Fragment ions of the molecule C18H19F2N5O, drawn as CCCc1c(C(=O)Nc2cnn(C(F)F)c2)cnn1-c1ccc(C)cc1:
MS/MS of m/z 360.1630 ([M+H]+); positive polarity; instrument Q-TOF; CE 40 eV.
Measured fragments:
intense: 160.113 227.119 201.139
moderate: 159.092 118.066 198.080 172.101 360.164 91.055 185.072 132.037 132.081 158.077 199.124 171.092
faint: 133.078
CCS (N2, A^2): 190.0
